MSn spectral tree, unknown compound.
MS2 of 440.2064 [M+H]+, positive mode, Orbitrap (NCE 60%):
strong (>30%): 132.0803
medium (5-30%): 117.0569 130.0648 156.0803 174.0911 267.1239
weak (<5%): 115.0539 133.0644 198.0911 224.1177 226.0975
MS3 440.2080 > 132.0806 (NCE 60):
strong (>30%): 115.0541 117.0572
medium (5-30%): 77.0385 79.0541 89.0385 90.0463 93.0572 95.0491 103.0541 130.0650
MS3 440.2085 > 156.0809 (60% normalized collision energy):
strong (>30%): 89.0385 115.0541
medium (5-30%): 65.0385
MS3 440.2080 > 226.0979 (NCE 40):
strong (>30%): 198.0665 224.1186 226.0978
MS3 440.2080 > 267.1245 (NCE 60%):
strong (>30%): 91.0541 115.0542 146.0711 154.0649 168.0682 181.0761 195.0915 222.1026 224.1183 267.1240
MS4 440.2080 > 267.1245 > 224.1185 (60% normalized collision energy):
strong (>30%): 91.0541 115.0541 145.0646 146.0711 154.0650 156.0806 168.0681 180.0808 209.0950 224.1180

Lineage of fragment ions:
C26H26N5O2+ -(C17H16N4O2)-> C9H10N+
C26H26N5O2+ -(C15H16N4O2)-> C11H10N+
C26H26N5O2+ -(C11H11NO)-> C15H15N4O+ -(CHNO)-> C14H14N3+
- Formula: C26H25N5O2
- Tentative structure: CC(=O)N1CCC(NC(=O)c2cc(-c3ccccc3)nc3c2c(C)nn3C)c2ccccc21
